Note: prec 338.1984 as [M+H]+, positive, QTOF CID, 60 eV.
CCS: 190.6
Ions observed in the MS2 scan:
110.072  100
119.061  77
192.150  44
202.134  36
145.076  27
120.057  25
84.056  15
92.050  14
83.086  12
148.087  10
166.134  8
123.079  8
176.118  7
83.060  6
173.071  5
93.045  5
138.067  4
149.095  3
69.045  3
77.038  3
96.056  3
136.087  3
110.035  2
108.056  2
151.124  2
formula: C19H23N5O
rdbe: 11
smiles: CC(C(=O)Nc1cc(C2CCCCC2)[nH]n1)n1cnc2ccccc21
